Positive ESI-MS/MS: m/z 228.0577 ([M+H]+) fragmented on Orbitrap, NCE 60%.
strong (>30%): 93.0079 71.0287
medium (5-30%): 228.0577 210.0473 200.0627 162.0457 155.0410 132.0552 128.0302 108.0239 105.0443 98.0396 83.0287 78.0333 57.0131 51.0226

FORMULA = C9H7F2N3O2
SMILES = Cc1cc(C(F)F)n2ncc(C(=O)O)c2n1
